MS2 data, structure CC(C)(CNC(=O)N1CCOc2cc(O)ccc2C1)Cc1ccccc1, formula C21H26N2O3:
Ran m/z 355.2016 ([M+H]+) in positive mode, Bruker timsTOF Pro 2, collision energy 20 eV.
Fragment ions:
tall, > 30 %: 166.0873 [C9H12NO2+]. medium, 5–30 %: 149.0606 [C9H9O2+], 233.1654 [C14H21N2O+], 355.2023 [C21H27N2O3+]. short, ≤ 5 %: 123.0451 [C7H7O2+].
Collision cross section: 181.5
